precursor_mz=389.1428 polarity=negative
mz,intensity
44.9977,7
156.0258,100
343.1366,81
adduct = [M+HCOO]-
formula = C18H18F2N4O
smiles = CCCn1c(CCNC(=O)c2cc(F)cc(F)c2)nc2cccnc21
name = 3,5-DIFLUORO-N-(2-{3-PROPYL-3H-IMIDAZO[4,5-B]PYRIDIN-2-YL}ETHYL)BENZAMIDE
instrument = Orbitrap ID-X
collision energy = NCE 15
